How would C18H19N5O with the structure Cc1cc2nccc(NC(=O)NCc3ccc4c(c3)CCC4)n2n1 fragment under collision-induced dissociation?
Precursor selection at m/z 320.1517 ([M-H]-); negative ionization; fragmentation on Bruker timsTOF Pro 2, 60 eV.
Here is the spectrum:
78.034 (2), 92.025 (5), 96.057 (79), 104.038 (11), 106.041 (23), 120.057 (3, C6H6N3-), 147.068 (100, C7H7N4-)
Collision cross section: 186.9
